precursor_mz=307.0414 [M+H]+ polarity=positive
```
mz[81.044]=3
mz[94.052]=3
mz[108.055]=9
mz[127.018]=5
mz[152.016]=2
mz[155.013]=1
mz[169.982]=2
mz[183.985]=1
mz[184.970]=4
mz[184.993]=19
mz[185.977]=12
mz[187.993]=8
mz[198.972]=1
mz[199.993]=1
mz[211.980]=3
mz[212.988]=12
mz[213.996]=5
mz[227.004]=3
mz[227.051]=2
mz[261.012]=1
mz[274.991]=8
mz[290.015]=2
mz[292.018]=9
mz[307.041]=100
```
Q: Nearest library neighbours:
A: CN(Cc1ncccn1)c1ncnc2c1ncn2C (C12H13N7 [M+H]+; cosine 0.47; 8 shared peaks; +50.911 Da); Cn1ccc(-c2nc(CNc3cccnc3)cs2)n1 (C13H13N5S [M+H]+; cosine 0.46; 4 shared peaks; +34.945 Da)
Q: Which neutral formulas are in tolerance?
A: C13H11ClN4OS (-0.3 ppm), C15H8F2O5 (+0.5 ppm), C9H14Cl2F2N2O3 (-2.7 ppm), C12H15ClO5S (+4.1 ppm); 42 CHNOPSFCl formulas within 5 ppm
Q: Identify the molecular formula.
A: C13H11ClN4OS
Q: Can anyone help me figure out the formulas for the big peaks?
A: 292.018 C12H9ClN4OS+; 274.991 C12H6ClN3OS+; 213.996 C8H7ClN2OS+; 212.988 C8H6ClN2OS+; 185.977 C7H5ClNOS+; 184.993 C7H6ClN2S+; 184.970 C7H4ClNOS+; 108.055 C5H6N3+
Q: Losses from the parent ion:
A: CH3 (a methyl radical) to 292.018
Q: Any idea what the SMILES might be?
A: COc1ccc(Cl)c2sc(NCc3ncccn3)nc12
Q: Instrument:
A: Orbitrap ID-X
Q: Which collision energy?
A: merged NCE 20/45/60
